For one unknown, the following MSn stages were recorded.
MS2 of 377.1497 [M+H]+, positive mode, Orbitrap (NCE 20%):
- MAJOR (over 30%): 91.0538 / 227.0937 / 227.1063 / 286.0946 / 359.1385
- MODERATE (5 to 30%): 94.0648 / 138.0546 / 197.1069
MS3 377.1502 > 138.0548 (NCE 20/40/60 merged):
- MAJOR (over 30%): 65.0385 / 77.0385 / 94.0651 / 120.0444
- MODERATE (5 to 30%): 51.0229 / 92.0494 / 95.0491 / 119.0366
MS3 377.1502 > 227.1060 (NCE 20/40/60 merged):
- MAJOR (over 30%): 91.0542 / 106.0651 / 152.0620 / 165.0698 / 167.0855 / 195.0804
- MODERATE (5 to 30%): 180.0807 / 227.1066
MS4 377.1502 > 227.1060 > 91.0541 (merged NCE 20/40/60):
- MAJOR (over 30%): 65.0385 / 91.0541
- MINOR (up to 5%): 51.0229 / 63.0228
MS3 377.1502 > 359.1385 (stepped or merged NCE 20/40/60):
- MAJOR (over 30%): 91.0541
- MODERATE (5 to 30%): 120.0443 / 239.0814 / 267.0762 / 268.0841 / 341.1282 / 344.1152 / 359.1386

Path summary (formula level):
C22H21N2O4+ -(C15H13NO2)-> C7H8NO2+
C22H21N2O4+ -(H2O)-> C22H19N2O3+
Question: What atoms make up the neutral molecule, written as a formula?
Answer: C22H20N2O4
Question: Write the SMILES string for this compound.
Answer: COc1cccc(C=NNc2ccccc2C(=O)O)c1OCc1ccccc1
